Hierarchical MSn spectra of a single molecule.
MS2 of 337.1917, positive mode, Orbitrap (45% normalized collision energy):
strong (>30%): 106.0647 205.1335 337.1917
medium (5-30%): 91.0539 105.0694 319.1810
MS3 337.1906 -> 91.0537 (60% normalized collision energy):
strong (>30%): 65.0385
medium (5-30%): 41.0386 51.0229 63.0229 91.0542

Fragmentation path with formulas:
C21H25N2O2+ -(C14H18N2O2)-> C7H7+
{"adduct": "[M+H]+", "formula": "C21H24N2O2", "smiles": "Cc1cc(NC(=O)CCc2ccccc2)ccc1N1CCCCC1=O"}
